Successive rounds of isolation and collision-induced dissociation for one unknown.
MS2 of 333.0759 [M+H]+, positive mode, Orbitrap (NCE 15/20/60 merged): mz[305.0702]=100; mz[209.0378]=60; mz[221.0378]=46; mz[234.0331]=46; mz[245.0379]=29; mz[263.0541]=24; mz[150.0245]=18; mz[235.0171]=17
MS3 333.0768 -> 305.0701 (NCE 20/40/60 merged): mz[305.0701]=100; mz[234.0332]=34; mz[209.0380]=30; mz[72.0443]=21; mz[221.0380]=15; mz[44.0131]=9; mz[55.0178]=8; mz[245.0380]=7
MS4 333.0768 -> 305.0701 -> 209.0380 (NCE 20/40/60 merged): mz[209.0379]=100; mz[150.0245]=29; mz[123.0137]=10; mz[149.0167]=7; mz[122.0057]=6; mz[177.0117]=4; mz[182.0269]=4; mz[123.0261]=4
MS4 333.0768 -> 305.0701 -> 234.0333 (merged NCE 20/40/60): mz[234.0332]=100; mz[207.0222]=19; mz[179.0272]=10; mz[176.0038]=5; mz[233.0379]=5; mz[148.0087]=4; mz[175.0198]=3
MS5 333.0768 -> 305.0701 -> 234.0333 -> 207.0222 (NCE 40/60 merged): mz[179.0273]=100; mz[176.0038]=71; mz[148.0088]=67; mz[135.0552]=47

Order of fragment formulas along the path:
C13H13N6O3S+ -(N2)-> C13H13N4O3S+ -(C4H4N2O)-> C9H9N2O2S+
Question: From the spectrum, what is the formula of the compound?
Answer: C13H12N6O3S
Question: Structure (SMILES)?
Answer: COC(=O)c1ccc2nc(NC(=O)CCn3cnnn3)sc2c1
